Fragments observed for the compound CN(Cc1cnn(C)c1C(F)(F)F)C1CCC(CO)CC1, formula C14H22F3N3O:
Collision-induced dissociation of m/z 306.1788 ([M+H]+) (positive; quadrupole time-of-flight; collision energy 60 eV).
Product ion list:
+++ (above 30% of base peak) | 163.049 [C6H6F3N2+]
++ (5-30%) | 110.022	134.022 [C5H3F3N+]
+ (below 5%) | 113.052	131.042
CCS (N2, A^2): 165.8
